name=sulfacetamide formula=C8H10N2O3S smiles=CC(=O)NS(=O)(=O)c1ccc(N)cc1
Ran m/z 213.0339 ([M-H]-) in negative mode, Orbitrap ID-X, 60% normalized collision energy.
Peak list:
mass = { 41.998, 58.029, 61.970, 63.962, 78.973, 79.957, 79.981, 91.042, 92.050, 107.037, 108.045, 171.023 };
abundance = { 100, 59, 10, 44, 16, 27, 23, 9, 8, 15, 12, 13 };
annotation = ["CNO-", "C2H4NO-", "NOS-", "O2S-", "HNO2S-", "O3S-", "H2NO2S-", "C6H5N-", "C6H6N-", "", "", "C6H7N2O2S-"]
